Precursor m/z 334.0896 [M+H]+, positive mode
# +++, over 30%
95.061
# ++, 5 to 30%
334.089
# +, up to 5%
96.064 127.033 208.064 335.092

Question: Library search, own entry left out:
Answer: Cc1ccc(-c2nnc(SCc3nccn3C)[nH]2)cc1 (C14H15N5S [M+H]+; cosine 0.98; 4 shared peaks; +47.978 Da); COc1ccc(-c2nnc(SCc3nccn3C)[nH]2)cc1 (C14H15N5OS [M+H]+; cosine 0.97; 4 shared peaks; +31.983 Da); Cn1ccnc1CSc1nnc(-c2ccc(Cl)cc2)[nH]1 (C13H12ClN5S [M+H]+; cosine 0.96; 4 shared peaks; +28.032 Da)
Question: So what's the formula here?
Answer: C15H16ClN5S
Question: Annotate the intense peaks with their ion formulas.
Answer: 208.064 C10H11ClN3+; 95.061 C5H7N2+
Question: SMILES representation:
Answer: CCn1c(SCc2nccn2C)nnc1-c1cccc(Cl)c1
Question: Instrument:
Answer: Bruker timsTOF Pro 2
Question: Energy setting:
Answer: 20 eV
Question: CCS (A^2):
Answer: 181.1
